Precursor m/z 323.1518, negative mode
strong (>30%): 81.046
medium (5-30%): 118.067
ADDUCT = [M-H]-
FORMULA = C18H20N4O2
FRAGMENTS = 81.046 C4H5N2-
SMILES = CCn1nc(C)cc1C(=O)Nc1ccc(-c2nc(C)c(C)o2)cc1
INSTRUMENT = Bruker timsTOF Pro 2
COLLISION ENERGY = 60 eV
CCS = 190.8
